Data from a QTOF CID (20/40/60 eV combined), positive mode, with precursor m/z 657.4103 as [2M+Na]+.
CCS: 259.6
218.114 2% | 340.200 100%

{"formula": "C18H27N3O2"}
